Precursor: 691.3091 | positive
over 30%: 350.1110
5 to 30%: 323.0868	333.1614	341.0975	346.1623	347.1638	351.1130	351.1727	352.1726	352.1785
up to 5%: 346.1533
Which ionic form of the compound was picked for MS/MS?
[2M+H]+
Give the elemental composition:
C18H23N3O2S
Instrument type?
Bruker timsTOF Pro 2
Which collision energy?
40 eV
CCS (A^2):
244.6
